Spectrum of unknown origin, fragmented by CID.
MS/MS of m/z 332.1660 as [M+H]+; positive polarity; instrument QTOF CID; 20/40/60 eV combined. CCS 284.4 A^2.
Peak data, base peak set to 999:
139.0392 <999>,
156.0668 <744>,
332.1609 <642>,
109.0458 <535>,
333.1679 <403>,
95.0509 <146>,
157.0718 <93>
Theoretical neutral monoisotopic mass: 331.1584
Fragment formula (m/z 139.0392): C7H7O3+
How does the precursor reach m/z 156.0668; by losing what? C12H13F
Characteristic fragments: 109.0458 = fluorobenzyl
Which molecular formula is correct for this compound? C19H22FNO3
Substructures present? amide, alcohol, benzene ring, furan, aryl fluoride
Write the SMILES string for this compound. Cc1oc(C(=O)NC2CCC(c3ccc(F)cc3)CC2)cc1CO
